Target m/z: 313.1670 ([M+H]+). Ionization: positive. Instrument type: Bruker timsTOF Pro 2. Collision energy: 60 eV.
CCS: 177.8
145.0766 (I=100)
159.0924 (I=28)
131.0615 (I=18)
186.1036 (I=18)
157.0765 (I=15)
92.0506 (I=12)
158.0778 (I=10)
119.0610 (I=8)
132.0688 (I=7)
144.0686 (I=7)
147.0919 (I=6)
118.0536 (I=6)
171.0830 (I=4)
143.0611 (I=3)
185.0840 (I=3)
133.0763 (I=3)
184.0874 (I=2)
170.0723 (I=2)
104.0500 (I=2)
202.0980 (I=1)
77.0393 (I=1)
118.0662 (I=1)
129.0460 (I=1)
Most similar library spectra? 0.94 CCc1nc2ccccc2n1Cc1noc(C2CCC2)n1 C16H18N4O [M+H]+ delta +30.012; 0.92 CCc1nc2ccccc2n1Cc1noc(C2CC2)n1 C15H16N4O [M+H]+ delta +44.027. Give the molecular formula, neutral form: C17H20N4O2. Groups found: benzene ring; imidazole. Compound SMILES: CCc1nc2ccccc2n1Cc1noc(C2CCOCC2)n1.
